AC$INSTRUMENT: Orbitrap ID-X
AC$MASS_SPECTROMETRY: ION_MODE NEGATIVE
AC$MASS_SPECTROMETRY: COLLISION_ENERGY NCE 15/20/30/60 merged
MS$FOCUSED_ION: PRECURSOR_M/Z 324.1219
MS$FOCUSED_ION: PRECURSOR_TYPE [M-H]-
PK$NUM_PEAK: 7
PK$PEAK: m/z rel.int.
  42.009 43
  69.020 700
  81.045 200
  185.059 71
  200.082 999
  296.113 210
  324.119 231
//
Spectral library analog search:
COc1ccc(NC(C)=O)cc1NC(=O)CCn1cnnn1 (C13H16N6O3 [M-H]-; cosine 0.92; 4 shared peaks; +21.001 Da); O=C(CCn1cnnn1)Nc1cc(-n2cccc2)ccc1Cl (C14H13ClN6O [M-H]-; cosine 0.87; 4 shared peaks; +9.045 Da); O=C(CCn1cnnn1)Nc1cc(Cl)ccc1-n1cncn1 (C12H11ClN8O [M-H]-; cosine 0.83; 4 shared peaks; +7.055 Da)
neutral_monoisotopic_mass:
325.1287
Possible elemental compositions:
C15H15N7O2 (+1.4 ppm), C7H16F5N7O2 (+1.9 ppm), C20H20FNS (-2.7 ppm); 26 CHNOPSFCl formulas within 5 ppm
Which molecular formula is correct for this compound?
C15H15N7O2
Precursor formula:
C15H14N7O2-
Can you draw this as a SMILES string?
Cn1ccnc1C(=O)c1ccc(NC(=O)CCn2cnnn2)cc1
